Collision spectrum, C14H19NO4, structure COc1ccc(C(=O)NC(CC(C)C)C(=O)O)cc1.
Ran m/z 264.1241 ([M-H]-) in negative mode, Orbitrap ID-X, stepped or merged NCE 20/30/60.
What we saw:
[264.1220,100] [C14H18NO4-]
[220.1325,84] [C13H18NO2-]
[205.1091,3] [C12H15NO2-]
[162.0547,13] [C9H8NO2-]
[150.0547,2] [C8H8NO2-]
[148.0392,6] [C8H6NO2-]
[93.0337,6] [C6H5O-]
[92.0259,4] [C6H4O-]
[82.0654,7] [C5H8N-]
[41.9979,6] [CNO-]
